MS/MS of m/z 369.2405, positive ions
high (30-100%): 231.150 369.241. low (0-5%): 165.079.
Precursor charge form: [M+H]+
Which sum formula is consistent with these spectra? C20H28N6O
Name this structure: N-(5-cyclopropyl-4-methyl-4H-1,2,4-triazol-3-yl)-4-[4-(propan-2-yl)piperazin-1-yl]benzamide
Elucidated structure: CC(C)N1CCN(c2ccc(C(=O)Nc3nnc(C4CC4)n3C)cc2)CC1
Instrument: Bruker timsTOF Pro 2
CE: 20 eV
CCS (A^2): 205.1
